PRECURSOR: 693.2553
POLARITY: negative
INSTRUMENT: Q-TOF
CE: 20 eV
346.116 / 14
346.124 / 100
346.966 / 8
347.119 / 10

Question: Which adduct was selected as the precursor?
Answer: [2M-H]-
Question: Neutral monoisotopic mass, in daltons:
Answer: 347.1304
Question: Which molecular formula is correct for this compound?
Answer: C17H21N3O3S
Question: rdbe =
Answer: 9
